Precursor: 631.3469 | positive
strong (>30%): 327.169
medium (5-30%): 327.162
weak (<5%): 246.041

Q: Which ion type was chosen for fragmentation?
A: [2M+Na]+
Q: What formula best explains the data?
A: C17H24N2O3
Q: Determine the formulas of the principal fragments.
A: 327.169 C17H24N2NaO3+
Q: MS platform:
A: Bruker timsTOF Pro 2
Q: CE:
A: 40 eV
Q: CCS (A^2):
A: 228.3
